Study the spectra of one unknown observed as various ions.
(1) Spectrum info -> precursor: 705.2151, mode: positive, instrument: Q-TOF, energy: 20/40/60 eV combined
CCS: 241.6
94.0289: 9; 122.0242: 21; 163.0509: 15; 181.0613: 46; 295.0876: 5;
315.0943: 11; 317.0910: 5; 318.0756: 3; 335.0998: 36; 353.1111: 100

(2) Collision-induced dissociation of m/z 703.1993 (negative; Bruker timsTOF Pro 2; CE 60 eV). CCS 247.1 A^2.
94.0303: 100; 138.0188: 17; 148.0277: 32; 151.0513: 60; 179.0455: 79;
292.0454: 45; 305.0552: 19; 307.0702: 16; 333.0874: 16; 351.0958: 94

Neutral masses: 352.1039 from 705.2151 as [2M+H]+, 352.1033 from 703.1993 as [2M-H]-.
1. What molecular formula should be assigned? C17H15F3N2O3
2. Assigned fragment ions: from the [2M-H]- precursor, 351.0958 C17H14F3N2O3-; 307.0702 C15H10F3N2O2-; 151.0513 C7H7N2O2-; 148.0277 C7H4N2O2-; 94.0303 C5H4NO-
3. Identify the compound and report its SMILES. O=C(c1cccc(=O)[nH]1)N1CC(O)CC1c1cccc(C(F)(F)F)c1
